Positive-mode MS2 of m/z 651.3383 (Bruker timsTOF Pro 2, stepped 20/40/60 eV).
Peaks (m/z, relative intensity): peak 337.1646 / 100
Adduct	[2M+Na]+
Neutral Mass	314.1743
Formula	C17H22N4O2
